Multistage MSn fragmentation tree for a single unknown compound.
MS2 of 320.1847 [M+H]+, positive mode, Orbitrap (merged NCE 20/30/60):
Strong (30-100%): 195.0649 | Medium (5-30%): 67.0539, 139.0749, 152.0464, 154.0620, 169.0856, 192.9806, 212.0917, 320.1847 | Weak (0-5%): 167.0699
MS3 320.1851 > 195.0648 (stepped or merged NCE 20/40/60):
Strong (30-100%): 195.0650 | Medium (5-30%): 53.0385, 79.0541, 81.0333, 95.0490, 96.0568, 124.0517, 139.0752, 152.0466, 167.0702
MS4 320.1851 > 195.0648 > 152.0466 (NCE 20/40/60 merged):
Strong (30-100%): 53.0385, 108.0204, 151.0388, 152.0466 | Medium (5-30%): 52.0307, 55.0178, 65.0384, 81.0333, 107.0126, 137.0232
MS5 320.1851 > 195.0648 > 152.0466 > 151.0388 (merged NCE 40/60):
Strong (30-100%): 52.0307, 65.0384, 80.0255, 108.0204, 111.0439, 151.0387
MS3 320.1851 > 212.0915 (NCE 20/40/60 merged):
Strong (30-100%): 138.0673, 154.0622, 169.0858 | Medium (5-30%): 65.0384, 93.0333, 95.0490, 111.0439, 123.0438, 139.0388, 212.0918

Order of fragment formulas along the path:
C18H26NO4+ -(C8H15N)-> C10H11O4+ -(C2H3O)-> C8H8O3+ -(H)-> C8H7O3+
C18H26NO4+ -(C8H12)-> C10H14NO4+
Molecular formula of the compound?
C18H25NO4
Resolved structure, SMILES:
COc1cc(C(=O)NCCC2=CCCCC2)cc(OC)c1OC
